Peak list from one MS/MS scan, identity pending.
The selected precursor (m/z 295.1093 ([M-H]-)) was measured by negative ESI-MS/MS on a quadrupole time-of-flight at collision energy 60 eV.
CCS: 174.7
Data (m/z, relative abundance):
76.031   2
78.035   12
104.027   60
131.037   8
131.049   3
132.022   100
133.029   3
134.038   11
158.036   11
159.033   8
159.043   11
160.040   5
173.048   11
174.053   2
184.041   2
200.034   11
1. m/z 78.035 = C5H4N-
2. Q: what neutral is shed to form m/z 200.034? C6H9N
3. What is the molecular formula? C17H16N2O3
4. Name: N-[1-(7-methoxy-1-benzofuran-2-yl)ethyl]pyridine-3-carboxamide
5. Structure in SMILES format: COc1cccc2cc(C(C)NC(=O)c3cccnc3)oc12
